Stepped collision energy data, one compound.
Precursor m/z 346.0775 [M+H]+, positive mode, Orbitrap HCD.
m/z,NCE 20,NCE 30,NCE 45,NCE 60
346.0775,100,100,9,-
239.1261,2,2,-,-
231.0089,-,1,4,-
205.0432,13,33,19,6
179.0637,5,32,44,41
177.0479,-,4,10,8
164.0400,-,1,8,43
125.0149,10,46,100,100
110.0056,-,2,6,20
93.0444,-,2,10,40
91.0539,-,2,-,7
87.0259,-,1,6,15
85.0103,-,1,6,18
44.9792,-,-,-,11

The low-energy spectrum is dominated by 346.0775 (C17H17ClN3OS+), the high-energy spectrum by 125.0149 (C7H6Cl+).
Propose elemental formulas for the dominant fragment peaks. 205.0432 C10H9N2OS+; 179.0637 C9H11N2S+; 164.0400 C8H8N2S+; 125.0149 C7H6Cl+; 110.0056 C5H4NS+
Q: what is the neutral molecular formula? C17H16ClN3OS
Deduced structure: c1ccc(CNC(=O)c2sc(-n3cccc3)nc2CC)c(Cl)c1
